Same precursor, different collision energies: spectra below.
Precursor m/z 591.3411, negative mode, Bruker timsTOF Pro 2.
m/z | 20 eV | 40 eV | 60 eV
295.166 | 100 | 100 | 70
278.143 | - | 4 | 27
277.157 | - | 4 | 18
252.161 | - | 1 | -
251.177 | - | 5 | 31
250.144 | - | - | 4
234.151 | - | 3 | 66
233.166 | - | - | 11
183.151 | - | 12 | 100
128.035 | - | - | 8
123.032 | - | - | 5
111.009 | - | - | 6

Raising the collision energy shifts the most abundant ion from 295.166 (C15H23N2O4-) to 183.151 (C10H19N2O-).
adduct: [2M-H]-
formula: C15H24N2O4
smiles: C1CCCC(CCN(CC(N)=O)C(=O)C2CC2C(=O)O)C1
